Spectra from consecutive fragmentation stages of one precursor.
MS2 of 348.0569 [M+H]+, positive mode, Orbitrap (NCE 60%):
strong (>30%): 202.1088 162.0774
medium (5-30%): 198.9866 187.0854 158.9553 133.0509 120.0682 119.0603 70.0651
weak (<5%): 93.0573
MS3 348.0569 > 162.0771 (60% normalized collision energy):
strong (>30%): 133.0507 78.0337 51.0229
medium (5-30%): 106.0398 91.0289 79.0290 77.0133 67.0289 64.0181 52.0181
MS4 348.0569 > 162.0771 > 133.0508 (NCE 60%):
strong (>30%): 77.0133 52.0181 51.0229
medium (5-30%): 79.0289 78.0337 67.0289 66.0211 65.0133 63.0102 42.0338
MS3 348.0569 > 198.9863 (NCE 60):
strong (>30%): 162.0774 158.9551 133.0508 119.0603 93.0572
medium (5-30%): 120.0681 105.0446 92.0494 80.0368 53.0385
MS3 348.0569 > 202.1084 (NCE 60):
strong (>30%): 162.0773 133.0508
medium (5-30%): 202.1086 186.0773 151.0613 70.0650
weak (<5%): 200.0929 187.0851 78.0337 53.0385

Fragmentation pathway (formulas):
C13H15BrN7+ -(C6H7BrN2)-> C7H8N5+ -(CH3N)-> C6H5N4+
C13H15BrN7+ -(C6H7N5)-> C7H8BrN2+
C13H15BrN7+ -(C3H3BrN2)-> C10H12N5+
formula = C13H14BrN7
smiles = Cn1ncc2c(N3CC(Cn4cc(Br)cn4)C3)ncnc21
